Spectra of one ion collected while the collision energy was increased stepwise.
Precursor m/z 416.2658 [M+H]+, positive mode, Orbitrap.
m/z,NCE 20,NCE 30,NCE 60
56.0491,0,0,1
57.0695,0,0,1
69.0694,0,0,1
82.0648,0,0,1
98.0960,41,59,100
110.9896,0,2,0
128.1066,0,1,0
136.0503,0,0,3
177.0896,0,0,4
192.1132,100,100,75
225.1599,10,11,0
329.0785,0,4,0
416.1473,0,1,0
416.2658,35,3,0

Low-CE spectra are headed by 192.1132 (C10H14N3O+); high-CE spectra are headed by 98.0960 (C6H12N+).
- Peak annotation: 225.1599 C12H21N2O2+; 192.1132 C10H14N3O+; 98.0960 C6H12N+
- Which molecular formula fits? C22H33N5O3
- Predicted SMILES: CC(C)(C)c1cn2nc(OCC3CCN(C(=O)NC4CCOCC4)CC3)ccc2n1
